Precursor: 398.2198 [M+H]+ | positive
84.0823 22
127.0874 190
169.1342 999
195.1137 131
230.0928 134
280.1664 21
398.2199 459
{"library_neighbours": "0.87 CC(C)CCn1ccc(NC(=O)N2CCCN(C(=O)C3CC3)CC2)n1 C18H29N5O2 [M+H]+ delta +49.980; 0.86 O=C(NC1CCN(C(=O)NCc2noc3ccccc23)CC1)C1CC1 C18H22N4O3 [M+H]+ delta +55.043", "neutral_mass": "397.2114", "formula": "C21H27N5O3", "smiles": "CC(CNC(=O)N1CCC(NC(=O)C2CC2)CC1)c1nc(-c2ccccc2)no1", "instrument": "Bruker timsTOF Pro 2", "collision_energy": "20 eV", "ccs": "187.7"}
